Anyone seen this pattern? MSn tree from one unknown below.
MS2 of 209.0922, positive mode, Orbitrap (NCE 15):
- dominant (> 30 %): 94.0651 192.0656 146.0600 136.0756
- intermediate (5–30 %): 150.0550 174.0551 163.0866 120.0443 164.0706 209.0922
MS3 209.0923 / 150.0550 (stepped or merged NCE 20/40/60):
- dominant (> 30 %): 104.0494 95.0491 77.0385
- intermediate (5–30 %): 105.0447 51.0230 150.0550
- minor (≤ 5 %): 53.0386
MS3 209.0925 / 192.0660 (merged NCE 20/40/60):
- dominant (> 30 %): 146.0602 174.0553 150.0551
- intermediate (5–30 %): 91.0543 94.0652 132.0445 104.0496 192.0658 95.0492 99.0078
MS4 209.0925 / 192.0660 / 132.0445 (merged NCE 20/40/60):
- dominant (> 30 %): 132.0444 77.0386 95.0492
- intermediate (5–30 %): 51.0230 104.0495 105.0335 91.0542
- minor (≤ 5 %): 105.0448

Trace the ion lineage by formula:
C10H13N2O3+, minus C2H5NO gives C8H8NO2+
C10H13N2O3+, minus H3N gives C10H10NO3+, minus C2H4O2 gives C8H6NO+
{"adduct": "[M+H]+", "formula": "C10H12N2O3", "smiles": "Nc1ccccc1C(=O)CC(N)C(=O)O", "reported_from": "Homo sapiens"}
